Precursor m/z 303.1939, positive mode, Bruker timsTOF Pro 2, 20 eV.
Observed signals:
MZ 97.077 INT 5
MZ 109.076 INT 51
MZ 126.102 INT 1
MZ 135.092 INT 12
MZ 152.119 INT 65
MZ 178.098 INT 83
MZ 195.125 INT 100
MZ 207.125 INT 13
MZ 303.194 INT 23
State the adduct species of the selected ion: [M+H]+
Monoisotopic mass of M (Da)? 302.1855
What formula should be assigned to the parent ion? C15H23N6O+
Formula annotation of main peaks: 207.125 C10H15N4O+; 195.125 C9H15N4O+; 178.098 C9H12N3O+; 152.119 C8H14N3+; 135.092 C8H11N2+; 109.076 C6H9N2+; 97.077 C5H9N2+
Fragment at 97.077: C5H9N2+
Identify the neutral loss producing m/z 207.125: C5H8N2
What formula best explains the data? C15H22N6O
Note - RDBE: 8
Structural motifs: aniline nitrogen, urea, pyridine, pyrazole
Predicted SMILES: O=C(NCc1cccc(N(C)C)n1)NCc1c(C)n[nH]c1C
